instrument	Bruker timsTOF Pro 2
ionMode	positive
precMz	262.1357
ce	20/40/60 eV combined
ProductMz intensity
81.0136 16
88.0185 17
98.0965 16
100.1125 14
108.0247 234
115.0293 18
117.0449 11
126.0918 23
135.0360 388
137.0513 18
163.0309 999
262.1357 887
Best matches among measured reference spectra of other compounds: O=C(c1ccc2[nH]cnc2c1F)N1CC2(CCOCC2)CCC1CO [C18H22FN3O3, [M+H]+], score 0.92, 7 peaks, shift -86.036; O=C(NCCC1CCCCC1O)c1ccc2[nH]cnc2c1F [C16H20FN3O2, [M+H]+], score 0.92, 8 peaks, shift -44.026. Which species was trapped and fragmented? [M+H]+. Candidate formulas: C16H20ClN (0.0 ppm), C14H16FN3O (+2.6 ppm), C13H21ClFNO (-4.4 ppm), C8H18F3N3O3 (-6.1 ppm), C9H19N5O2S (+9.5 ppm); 12 CHNOPSFCl formulas within 10 ppm. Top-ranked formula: C14H16FN3O. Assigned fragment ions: 163.0309 C8H4FN2O+, 135.0360 C7H4FN2+. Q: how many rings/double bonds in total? 8. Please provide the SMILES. O=C(c1ccc2[nH]cnc2c1F)N1CCCCCC1.
